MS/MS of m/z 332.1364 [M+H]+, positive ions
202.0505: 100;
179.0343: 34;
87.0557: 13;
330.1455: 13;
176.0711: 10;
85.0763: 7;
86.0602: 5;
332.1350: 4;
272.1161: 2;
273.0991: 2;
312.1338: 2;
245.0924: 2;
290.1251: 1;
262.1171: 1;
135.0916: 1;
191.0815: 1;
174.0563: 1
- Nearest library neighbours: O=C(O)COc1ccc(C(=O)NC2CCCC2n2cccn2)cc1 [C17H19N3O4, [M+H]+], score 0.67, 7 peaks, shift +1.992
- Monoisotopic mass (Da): 331.1281
- MolecularFormula: C15H17N5O4
- What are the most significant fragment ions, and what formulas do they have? 87.0557 C3H7N2O+; 86.0602 C4H8NO+; 85.0763 C4H9N2+
- Identify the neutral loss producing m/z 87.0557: C12H11N3O3
- Candidate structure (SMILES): CC(=O)NCCNC(=O)c1cn(-c2ccc3c(c2)OCCO3)nn1
- Instrument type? Bruker timsTOF Pro 2
- Collision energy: 20 eV
- Collision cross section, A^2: 181.2
